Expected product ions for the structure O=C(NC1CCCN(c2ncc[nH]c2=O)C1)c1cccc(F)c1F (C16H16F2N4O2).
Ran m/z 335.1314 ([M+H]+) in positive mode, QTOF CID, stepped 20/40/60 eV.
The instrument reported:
	[97.0397,7] <C4H5N2O+>
	[112.0509,4] <C4H6N3O+>
	[113.0203,10] <C6H3F2+>
	[124.0510,33] <C5H6N3O+>
	[136.0508,5] <C6H6N3O+>
	[137.0715,4] <C7H9N2O+>
	[141.0153,36] <C7H3F2O+>
	[149.0676,4]
	[150.0670,36]
	[178.0983,66]
	[224.0888,13] <C12H12F2NO+>
	[335.1322,100] <C16H17F2N4O2+>
